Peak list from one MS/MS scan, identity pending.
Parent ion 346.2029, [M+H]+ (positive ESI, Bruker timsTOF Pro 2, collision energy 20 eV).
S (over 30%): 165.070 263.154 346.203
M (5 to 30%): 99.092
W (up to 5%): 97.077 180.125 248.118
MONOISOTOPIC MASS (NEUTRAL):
345.1953
Any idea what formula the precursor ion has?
C21H24N5+
Fragment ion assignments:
263.154 C18H19N2+, 165.070 C13H9+, 99.092 C5H11N2+
What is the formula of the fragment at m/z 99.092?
C5H11N2+
Lost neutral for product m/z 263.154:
C3H5N3
Formula:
C21H23N5
Degrees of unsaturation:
13
functional_groups:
tertiary amine; benzene ring; piperazine
Can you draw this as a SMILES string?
Cn1cnnc1CN1CCN(C2c3ccccc3-c3ccccc32)CC1
